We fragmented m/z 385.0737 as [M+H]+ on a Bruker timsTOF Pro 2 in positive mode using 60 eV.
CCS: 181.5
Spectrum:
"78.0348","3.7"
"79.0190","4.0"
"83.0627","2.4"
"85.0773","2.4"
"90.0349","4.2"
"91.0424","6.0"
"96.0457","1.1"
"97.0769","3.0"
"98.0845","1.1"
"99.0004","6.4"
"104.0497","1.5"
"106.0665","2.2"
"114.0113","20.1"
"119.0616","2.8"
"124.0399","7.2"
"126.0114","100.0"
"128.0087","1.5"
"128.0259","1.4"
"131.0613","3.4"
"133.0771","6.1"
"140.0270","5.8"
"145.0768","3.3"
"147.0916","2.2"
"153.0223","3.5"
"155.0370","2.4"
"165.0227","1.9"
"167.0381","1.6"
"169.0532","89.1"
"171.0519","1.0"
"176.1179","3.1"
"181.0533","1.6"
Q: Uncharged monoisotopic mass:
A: 384.0659
Q: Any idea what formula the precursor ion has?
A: C15H18ClN4O4S+
Q: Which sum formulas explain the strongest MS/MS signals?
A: 99.0004 C3H3N2S+, 91.0424 C6H5N+, 90.0349 C6H4N+, 79.0190 C5H3O+, 78.0348 C5H4N+
Q: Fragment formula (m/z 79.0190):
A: C5H3O+
Q: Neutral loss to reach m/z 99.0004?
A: C12H15ClN2O4
Q: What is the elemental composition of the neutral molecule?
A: C15H17ClN4O4S
Q: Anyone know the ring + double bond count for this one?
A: 9
Q: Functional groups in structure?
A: amide, tertiary amine, sulfonamide, pyridine, piperazine, furan, aryl chloride
Q: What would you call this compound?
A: 5-({4-[(3-chloropyridin-4-yl)methyl]piperazin-1-yl}sulfonyl)furan-2-carboxamide
Q: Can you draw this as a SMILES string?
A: S(=O)(=O)(c1ccc(C(N)=O)o1)N1CCN(Cc2ccncc2Cl)CC1
